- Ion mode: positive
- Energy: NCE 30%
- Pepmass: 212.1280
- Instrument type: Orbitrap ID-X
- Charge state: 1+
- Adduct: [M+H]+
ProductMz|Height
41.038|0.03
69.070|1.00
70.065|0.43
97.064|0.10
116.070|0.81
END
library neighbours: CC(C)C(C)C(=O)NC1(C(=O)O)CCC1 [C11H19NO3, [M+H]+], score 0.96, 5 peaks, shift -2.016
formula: C11H17NO3
smiles: O=C(O)C1CCCN1C(=O)C1CCCC1
